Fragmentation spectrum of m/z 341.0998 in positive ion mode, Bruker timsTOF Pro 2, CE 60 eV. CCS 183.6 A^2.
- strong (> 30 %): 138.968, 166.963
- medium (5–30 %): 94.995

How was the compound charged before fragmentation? [M+H]+. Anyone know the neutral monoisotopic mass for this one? 340.0915. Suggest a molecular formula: C15H20N2O3S2. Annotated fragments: 166.963 C7H3OS2+, 138.968 C6H3S2+. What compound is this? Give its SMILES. COC(CN1CCN(C(=O)c2cc3sccc3s2)CC1)OC. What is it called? 1-(2,2-dimethoxyethyl)-4-{thieno[3,2-b]thiophene-2-carbonyl}piperazine.
